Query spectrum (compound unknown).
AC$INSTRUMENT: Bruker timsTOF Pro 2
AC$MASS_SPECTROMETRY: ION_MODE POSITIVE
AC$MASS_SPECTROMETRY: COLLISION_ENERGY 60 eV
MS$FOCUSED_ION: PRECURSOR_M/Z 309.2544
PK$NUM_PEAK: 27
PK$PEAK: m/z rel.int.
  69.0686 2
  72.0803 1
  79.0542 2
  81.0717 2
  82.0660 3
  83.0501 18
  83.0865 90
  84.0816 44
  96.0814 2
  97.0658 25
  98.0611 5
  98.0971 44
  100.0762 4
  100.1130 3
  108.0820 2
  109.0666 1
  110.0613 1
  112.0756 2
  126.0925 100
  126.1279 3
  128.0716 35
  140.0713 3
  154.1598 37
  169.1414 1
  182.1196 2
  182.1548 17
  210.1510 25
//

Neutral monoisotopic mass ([M+H]+): 309.2544 - 1.0073 = 308.2471 Da
For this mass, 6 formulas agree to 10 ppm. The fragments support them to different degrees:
C11H32N8S +0.2 ppm, 54%
C18H32N2O2 +2.4 ppm, 99%
C13H33ClN6 +5.2 ppm, 7%
C11H29FN8O +7.4 ppm, 54%
C13H30F2N6 -9.3 ppm, 48%
A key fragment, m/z 126.0925, matches C7H12NO+ derived from C18H32N2O2 and has no counterpart in C11H32N8S.
Top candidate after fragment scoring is C18H32N2O2 at +2.4 ppm with RDBE 4.
Can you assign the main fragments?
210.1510 C12H20NO2+, loss of C6H13N
154.1598 C10H20N+, loss of C8H13NO2
128.0716 C6H10NO2+, loss of C12H23N
126.0925 C7H12NO+, loss of C11H21NO
98.0971 C6H12N+, loss of C12H21NO2
97.0658 C6H9O+, loss of C12H24N2O
84.0816 C5H10N+, loss of C13H23NO2
83.0865 C6H11+, loss of C12H22N2O2
83.0501 C5H7O+, loss of C13H26N2O
Structure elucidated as CC(C(=O)N1CCC(C)(C)C1)C(C)C(=O)N1CCC(C)(C)C1; its formula is C18H32N2O2.
